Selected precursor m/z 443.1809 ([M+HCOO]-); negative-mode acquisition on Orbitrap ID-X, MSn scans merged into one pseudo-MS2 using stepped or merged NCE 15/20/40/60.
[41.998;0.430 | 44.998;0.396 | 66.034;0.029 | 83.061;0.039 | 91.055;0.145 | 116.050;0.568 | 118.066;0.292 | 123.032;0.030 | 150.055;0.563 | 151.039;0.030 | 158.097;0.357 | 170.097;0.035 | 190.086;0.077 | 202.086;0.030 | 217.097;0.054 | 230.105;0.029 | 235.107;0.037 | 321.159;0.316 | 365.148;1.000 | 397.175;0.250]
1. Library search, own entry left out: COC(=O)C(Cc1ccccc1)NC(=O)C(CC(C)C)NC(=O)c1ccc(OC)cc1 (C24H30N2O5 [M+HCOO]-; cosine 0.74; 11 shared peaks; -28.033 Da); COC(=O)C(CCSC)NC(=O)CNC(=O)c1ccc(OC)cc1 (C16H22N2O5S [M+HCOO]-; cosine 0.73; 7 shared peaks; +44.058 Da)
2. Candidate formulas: C25H31ClS (-2.0 ppm), C18H22N8O3 (+3.0 ppm), C22H26N2O5 (-3.7 ppm), C13H28FN6O5P (-4.0 ppm); 51 CHNOPSFCl formulas within 5 ppm
3. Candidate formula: C22H26N2O5
4. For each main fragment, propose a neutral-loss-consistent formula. 150.055 C8H8NO2-, 116.050 C8H6N-, 41.998 CNO-
5. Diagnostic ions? 41.998 = cyanate
6. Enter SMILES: COC(=O)C(Cc1ccccc1)NC(=O)CCCNC(=O)c1cccc(OC)c1
